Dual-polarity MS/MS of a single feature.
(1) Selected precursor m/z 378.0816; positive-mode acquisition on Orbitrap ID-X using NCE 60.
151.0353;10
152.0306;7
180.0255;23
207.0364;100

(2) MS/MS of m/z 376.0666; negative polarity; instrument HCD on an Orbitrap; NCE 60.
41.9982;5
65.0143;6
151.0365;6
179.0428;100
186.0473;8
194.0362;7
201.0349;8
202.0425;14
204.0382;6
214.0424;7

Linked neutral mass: 377.0743 from 378.0816 as [M+H]+, 377.0739 from 376.0666 as [M-H]-
Proposed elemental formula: C18H14ClF2N3O2
Exercise: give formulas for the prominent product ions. from the [M-H]- precursor, 214.0424 C11H5FN3O-, 202.0425 C10H5FN3O-, 194.0362 C11H4N3O-, 186.0473 C10H5FN3-, 179.0428 C9H5F2N2-
Structure, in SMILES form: O=C(NCC(O)c1cccc(Cl)c1)c1cn[nH]c1-c1c(F)cccc1F
